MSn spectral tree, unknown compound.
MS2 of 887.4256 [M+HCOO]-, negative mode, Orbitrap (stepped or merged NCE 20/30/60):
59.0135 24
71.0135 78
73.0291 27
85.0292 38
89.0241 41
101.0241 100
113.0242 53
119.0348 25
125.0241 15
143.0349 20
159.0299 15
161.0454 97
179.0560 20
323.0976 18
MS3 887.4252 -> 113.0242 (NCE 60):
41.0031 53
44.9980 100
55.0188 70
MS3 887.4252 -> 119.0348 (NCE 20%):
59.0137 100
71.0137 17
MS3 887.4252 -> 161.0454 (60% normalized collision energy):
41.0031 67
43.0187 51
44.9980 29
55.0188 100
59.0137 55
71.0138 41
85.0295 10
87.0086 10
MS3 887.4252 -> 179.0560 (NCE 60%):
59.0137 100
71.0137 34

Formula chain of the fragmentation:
C43H67O19- -(C38H62O16)-> C5H5O3-
C43H67O19- -(C39H60O15)-> C4H7O4-
C43H67O19- -(C37H58O14)-> C6H9O5-
C43H67O19- -(C37H56O13)-> C6H11O6-
Which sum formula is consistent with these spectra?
C42H66O17
Compound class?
Steroids and steroid derivatives / Steroid lactones
NP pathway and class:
Terpenoids / Steroids
What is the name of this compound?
Echujin
What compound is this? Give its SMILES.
COC1CC(OC2CCC3(C)C(CCC4C3CCC3(C)C(C5=CC(=O)OC5)CCC43O)C2)OC(C)C1OC1OC(COC2OC(CO)C(O)C(O)C2O)C(O)C(O)C1O
Which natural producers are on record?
Nerium oleander
